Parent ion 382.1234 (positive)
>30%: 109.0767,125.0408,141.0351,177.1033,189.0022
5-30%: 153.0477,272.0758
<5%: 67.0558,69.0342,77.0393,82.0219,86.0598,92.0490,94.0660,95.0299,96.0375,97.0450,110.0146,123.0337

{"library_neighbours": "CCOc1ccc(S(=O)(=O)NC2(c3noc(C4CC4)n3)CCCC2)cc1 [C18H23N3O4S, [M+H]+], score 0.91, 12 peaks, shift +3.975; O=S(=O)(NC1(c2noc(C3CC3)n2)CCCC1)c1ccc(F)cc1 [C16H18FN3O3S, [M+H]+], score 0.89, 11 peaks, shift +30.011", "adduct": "[M+H]+", "candidate_formulas": "C17H20FN3O4S (+0.7 ppm), C15H22F3N3OS2 (+1.3 ppm), C13H24F4NO3PS (+2.8 ppm); 126 CHNOPSFCl formulas within 10 ppm", "formula": "C17H20FN3O4S", "name": "N-[1-(5-cyclopropyl-1,2,4-oxadiazol-3-yl)cyclopentyl]-3-fluoro-4-methoxybenzene-1-sulfonamide", "smiles": "COc1ccc(S(=O)(=O)NC2(c3noc(C4CC4)n3)CCCC2)cc1F", "instrument": "Bruker timsTOF Pro 2", "collision_energy": "40 eV", "ccs": "186.4"}
